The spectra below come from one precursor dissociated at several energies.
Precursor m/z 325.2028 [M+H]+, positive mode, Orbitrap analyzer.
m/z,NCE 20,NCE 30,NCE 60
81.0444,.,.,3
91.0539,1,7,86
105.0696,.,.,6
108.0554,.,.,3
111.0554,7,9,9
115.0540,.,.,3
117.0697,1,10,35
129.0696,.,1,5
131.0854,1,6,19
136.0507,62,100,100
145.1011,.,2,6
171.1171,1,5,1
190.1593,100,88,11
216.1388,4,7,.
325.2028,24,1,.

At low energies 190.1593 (C13H20N+) dominates the spectrum; 136.0507 (C6H6N3O+) does so at high energies.
Which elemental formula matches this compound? C19H24N4O. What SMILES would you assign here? Cc1nnccc1NC(=O)N1CCC(CCc2ccccc2)CC1. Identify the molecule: N-(3-methylpyridazin-4-yl)-4-(2-phenylethyl)piperidine-1-carboxamide.
